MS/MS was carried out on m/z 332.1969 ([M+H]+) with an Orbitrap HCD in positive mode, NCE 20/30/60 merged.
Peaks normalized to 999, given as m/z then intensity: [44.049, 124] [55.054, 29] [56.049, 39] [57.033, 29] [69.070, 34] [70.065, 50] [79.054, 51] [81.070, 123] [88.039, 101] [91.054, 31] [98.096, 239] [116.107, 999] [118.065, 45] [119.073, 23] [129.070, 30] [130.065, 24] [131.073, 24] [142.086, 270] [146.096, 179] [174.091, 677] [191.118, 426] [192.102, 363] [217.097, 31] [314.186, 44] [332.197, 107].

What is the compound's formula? C18H25N3O3
Structural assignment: O=C(NCc1cccc(N2CCCC2=O)c1)N1CCCC(CO)C1
